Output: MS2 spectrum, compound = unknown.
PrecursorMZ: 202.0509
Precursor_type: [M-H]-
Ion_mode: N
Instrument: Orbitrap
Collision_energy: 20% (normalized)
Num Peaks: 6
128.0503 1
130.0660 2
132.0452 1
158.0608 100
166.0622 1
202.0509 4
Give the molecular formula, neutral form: C11H9NO3. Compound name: 2-(1-OXOISOQUINOLIN-2(1H)-YL)ACETIC ACID. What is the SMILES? O=C(O)Cn1ccc2ccccc2c1=O.
